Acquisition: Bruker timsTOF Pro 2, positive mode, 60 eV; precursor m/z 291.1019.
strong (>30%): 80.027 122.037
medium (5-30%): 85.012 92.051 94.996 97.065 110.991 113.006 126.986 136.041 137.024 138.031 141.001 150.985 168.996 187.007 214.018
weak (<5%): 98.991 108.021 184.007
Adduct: [M+H]+
Formula: C11H18N2O5S
Smiles: COC(=O)c1c(C)oc(C)c1S(=O)(=O)NCCCN
